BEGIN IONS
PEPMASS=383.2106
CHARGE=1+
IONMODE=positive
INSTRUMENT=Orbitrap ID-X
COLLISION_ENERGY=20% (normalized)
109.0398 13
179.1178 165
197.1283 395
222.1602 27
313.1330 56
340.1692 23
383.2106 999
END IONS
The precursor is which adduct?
[M+H]+
Which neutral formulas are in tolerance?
C18H30N4O3S (-1.4 ppm), C18H27F5N2O (-2.7 ppm), C18H27FN4O4 (+4.4 ppm); 27 CHNOPSFCl formulas within 5 ppm
Formula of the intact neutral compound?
C18H30N4O3S
Identify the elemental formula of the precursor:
C18H31N4O3S+
How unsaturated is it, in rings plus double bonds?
6
Suggested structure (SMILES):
CCC(CC)n1nc(C(=O)N2CCN(C3CCS(=O)(=O)C3)CC2)cc1C
